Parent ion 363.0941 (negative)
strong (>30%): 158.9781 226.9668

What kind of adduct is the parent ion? [M+Cl]-
Which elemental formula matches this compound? C18H20N2O2S
Inferred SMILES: CN(C)C(=O)c1cc2c(s1)CCC(C(=O)Nc1ccccc1)C2
Name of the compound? N2,N2-DIMETHYL-N5-PHENYL-4,5,6,7-TETRAHYDRO-1-BENZOTHIOPHENE-2,5-DICARBOXAMIDE
Instrument: Orbitrap ID-X
Collision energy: NCE 20%
